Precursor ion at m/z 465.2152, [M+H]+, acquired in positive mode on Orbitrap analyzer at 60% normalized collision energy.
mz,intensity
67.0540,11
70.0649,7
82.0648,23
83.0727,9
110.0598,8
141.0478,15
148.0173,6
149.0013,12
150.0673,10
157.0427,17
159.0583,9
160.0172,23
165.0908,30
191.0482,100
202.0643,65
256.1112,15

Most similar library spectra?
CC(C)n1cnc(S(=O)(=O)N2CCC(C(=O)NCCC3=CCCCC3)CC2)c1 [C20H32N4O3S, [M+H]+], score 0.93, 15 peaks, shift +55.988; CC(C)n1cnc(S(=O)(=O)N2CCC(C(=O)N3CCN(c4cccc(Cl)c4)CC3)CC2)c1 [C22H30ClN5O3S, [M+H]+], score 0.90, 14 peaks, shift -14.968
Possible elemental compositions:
C14H31ClF2N8O5 (+1.1 ppm), C22H32N4O5S (-3.1 ppm), C27H32ClF3O (-3.1 ppm), C16H30FN8O5P (+4.0 ppm), C21H30FN6O3P (-4.7 ppm); 105 CHNOPSFCl formulas within 5 ppm
Neutral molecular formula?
C22H32N4O5S
Note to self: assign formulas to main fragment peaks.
202.0643 C7H12N3O2S+, 191.0482 C6H11N2O3S+, 165.0908 C10H13O2+
What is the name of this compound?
N-[2-(3,4-DIMETHOXYPHENYL)ETHYL]-1-{[1-(PROPAN-2-YL)-1H-IMIDAZOL-4-YL]SULFONYL}PIPERIDINE-4-CARBOXAMIDE
Identify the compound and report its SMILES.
COc1ccc(CCNC(=O)C2CCN(S(=O)(=O)c3cn(C(C)C)cn3)CC2)cc1OC
